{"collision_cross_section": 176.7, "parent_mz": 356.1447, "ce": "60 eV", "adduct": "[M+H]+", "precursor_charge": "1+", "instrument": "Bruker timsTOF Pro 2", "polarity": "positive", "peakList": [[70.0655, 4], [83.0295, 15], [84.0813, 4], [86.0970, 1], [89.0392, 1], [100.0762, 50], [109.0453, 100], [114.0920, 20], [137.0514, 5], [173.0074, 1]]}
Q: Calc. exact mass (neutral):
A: 355.1366
Q: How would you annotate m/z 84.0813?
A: C5H10N+
Q: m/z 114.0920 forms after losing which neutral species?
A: C10H11FN2O2S
Q: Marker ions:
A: 109.0453 = fluorobenzyl, 100.0762 = methylene-morpholinium
Q: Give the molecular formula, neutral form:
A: C16H22FN3O3S
Q: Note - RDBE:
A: 7
Q: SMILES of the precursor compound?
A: Cc1cc(S(=O)(=O)N(CCC#N)CCN2CCOCC2)ccc1F
